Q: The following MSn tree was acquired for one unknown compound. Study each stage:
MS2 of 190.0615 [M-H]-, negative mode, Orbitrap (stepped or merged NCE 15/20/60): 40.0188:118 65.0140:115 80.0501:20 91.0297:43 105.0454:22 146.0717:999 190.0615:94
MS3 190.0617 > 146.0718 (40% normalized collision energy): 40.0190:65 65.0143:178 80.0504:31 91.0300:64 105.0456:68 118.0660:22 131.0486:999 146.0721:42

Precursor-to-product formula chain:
C9H8N3O2- -(CO2)-> C8H8N3-
FORMULA	C9H9N3O2
SMILES	c1(C(=O)O)cc(-c2ccn(C)c2)n[nH]1
